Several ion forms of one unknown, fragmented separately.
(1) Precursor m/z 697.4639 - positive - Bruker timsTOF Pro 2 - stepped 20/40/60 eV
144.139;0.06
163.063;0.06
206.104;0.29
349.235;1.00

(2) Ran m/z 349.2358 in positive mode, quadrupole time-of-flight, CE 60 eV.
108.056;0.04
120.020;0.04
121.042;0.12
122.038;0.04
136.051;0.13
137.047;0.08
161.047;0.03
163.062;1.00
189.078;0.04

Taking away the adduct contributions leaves 348.2283 from 697.4639 as [2M+H]+; 348.2285 from 349.2358 as [M+H]+.
Candidate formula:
C17H28N6O2
Which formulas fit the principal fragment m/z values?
from the [2M+H]+ precursor, 349.235 C17H29N6O2+; 206.104 C9H12N5O+; 163.063 C7H7N4O+; 144.139 C8H18NO+
Output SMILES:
O=C(Nc1cnc(N2CCNCC2)nc1)N1CCCC(CCO)CC1
